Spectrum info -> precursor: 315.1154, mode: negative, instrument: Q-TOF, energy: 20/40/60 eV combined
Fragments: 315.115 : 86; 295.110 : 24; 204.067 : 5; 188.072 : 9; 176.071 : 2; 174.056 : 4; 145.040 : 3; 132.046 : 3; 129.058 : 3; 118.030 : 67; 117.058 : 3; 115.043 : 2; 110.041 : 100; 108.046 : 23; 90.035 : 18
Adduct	[M-H]-
Neutral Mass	316.1223
Candidate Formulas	C17H17FN2O3 (+1.1 ppm), C12H18ClFN6O (+3.8 ppm), C11H18FN6O2P (+4.4 ppm), C15H17ClN6 (+7.4 ppm), C13H13FN8O (+9.6 ppm); 52 CHNOPSFCl formulas within 10 ppm
Formula	C17H17FN2O3
Smiles	COC(=O)c1ccc(C)c(NCC(=O)Nc2ccccc2F)c1
Name	methyl 3-({[(2-fluorophenyl)carbamoyl]methyl}amino)-4-methylbenzoate
